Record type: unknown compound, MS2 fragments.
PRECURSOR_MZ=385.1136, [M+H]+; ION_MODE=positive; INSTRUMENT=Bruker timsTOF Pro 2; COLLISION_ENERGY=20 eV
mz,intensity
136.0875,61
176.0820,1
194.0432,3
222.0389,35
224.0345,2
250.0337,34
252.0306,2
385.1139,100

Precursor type [M+H]+; M(neutral) = 385.1136 - 1.0073 = 384.1063 Da.
Of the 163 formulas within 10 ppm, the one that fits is C19H17FN4O2S (+1.8 ppm, RDBE 13).
Interpreting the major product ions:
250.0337 C12H9FNO2S+, loss of C7H9N3
222.0389 C11H9FNOS+, loss of C8H9N3O
194.0432 C10H9FNS+, loss of C9H9N3O2
136.0875 C7H10N3+, loss of C12H8FNO2S
Proposed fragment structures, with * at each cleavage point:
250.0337 *C(=O)Cn1c(-c2ccc(F)cc2)c(C)sc1=O
222.0389 *Cn1c(-c2ccc(F)cc2)c(C)sc1=O
136.0875 *Nc1ccc(C2CC2)nn1
Conclusion: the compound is Cc1sc(=O)n(CC(=O)Nc2ccc(C3CC3)nn2)c1-c1ccc(F)cc1, formula C19H17FN4O2S.
